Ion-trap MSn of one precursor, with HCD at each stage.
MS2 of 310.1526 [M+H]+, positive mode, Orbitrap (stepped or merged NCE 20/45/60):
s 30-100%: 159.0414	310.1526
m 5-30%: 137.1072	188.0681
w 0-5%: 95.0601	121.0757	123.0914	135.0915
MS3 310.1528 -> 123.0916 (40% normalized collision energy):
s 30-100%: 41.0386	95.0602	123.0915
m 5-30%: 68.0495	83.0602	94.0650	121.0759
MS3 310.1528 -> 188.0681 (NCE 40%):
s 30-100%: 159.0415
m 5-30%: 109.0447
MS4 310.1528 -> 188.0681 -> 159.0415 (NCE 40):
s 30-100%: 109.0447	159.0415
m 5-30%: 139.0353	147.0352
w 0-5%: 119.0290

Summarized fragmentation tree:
C16H19F3N3+ -(C9H8F3N)-> C7H11N2+
C16H19F3N3+ -(C7H10N2)-> C9H9F3N+ -(CH3N)-> C8H6F3+
Q: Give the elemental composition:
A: C16H18F3N3
Q: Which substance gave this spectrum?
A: 4-methyl-1-[(1-{[4-(trifluoromethyl)phenyl]methyl}azetidin-3-yl)methyl]-1H-pyrazole
Q: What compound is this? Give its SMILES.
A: C(C1CN(Cc2ccc(C(F)(F)F)cc2)C1)n1cc(C)cn1
